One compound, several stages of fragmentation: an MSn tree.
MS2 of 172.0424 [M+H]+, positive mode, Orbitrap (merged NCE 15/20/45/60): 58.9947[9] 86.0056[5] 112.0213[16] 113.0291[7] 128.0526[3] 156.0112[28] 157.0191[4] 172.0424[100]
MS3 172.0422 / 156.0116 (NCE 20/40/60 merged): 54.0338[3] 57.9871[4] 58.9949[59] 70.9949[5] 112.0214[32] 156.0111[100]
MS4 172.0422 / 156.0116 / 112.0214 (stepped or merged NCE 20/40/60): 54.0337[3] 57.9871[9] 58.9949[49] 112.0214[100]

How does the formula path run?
C7H10NO2S+, minus CH4 gives C6H6NO2S+, minus CO2 gives C5H6NS+
{"formula": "C7H9NO2S", "smiles": "CC(C)c1ncc(C(=O)O)s1"}
